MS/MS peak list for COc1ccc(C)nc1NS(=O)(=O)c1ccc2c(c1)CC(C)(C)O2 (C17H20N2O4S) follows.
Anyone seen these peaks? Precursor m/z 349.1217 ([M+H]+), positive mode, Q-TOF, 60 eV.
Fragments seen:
mz,intensity,formula
77.039,3,C6H5+
80.050,3,C5H6N+
91.055,15,C7H7+
92.050,21,C6H6N+
93.058,47,C6H7N+
95.061,17,C5H7N2+
96.045,9,
107.061,13,C6H7N2+
108.068,10,C6H8N2+
109.076,17,C6H9N2+
117.070,5,C9H9+
119.086,3,C9H11+
120.045,13,C7H6NO+
123.056,11,C6H7N2O+
137.071,100,C7H9N2O+
147.081,3,C10H11O+
